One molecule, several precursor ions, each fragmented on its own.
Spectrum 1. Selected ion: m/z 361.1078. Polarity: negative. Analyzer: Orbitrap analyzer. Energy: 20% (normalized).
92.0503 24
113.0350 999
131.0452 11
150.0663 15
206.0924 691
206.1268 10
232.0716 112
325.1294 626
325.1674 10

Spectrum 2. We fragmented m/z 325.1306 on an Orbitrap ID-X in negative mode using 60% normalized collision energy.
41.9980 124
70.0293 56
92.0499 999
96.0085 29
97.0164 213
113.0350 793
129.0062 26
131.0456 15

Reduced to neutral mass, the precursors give 326.1384 from 361.1078 as [M+Cl]-, 326.1379 from 325.1306 as [M-H]-.
1. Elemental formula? C17H18N4O3
2. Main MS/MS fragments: from the [M+Cl]- precursor, 325.1294 C17H17N4O3-, 232.0716 C11H10N3O3-, 113.0350 C4H5N2O2-
3. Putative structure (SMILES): O=C(CCC(=O)Nc1ccccc1)NNC(=O)Nc1ccccc1
4. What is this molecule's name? 2-(4-anilino-4-oxobutanoyl)-N-phenylhydrazinecarboxamide
